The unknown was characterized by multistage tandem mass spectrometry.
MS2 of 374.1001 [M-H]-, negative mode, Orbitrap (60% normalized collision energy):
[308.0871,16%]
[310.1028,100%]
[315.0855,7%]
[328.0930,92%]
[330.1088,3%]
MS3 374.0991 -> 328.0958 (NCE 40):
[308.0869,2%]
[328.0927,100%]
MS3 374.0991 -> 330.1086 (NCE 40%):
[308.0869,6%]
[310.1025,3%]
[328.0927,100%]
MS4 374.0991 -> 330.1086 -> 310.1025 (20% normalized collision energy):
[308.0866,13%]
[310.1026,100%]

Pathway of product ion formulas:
C23H14F2NO2- -(CH2O2)-> C22H12F2N-
C23H14F2NO2- -(CO2)-> C22H14F2N- -(FH)-> C22H13FN-
1. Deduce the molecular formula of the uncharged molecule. C23H15F2NO2
2. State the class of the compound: Quinolines and derivatives / Phenylquinolines
3. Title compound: Brequinar
4. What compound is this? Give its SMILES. Cc1c(-c2ccc(-c3ccccc3F)cc2)nc2ccc(F)cc2c1C(=O)O
